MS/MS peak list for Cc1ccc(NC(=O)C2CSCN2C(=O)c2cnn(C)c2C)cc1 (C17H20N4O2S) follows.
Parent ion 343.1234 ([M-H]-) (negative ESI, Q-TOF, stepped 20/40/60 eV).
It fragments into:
Dominant: 297.1360	106.0670
Intermediate: 192.0487	190.0624	95.0623	84.9763	164.0829	343.1241
Minor: 228.1138	178.0624	134.0358	136.0639
